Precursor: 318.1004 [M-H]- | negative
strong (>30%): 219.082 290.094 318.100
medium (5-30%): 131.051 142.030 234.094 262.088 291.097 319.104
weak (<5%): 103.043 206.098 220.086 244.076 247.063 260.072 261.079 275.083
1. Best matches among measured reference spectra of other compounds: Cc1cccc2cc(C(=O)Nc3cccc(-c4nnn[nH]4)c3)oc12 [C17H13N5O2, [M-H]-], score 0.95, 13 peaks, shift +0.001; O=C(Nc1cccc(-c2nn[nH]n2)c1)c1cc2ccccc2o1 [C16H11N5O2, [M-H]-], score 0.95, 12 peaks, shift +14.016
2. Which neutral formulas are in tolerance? C17H13N5O2 (+2.4 ppm), C13H18FNO7 (+3.0 ppm), C11H23F2NO3S2 (-3.3 ppm), C9H18ClN9S (-5.5 ppm), C12H21F4NS2 (+7.9 ppm); 52 CHNOPSFCl formulas within 10 ppm
3. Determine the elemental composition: C17H13N5O2
4. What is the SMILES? [nH]1nnnc1-c1cccc(NC(=O)c2cc3cc(C)ccc3o2)c1
5. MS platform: Bruker timsTOF Pro 2
6. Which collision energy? 20/40/60 eV combined
7. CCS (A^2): 187.4
